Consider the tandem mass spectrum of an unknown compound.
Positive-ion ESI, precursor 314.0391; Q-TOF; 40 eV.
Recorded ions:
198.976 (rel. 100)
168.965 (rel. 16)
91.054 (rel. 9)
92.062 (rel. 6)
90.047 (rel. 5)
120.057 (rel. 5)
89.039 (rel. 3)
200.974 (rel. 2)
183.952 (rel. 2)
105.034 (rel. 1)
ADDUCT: [M+H]+
FORMULA: C13H16BrNO3
SMILES: COc1cc(Br)cc(CNC(=O)C2(O)CCC2)c1
